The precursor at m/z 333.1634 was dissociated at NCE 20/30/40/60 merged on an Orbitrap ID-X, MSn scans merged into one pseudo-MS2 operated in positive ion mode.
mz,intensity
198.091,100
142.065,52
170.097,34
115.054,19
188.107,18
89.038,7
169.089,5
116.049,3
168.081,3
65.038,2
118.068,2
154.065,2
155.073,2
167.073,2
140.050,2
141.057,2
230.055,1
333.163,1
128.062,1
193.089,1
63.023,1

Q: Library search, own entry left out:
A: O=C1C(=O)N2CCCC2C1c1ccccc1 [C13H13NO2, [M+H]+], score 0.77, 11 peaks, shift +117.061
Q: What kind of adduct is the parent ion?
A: [M+H]+
Q: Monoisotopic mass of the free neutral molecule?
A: 332.1558
Q: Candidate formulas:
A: C18H24N2O2S (+0.8 ppm), C11H24N8S2 (-1.2 ppm), C10H20N8O5 (+1.4 ppm), C15H25FN2O3S (-2.6 ppm); 28 CHNOPSFCl formulas within 5 ppm
Q: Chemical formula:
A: C18H24N2O2S
Q: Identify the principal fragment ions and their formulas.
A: 198.091 C13H12NO+; 170.097 C12H12N+; 169.089 C12H11N+; 142.065 C10H8N+; 116.049 C8H6N+
Q: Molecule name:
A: EiM08-40300
Q: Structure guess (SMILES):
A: CSCCC(CO)NC(=O)c1ccc2[nH]c3c(c2c1)CCCC3
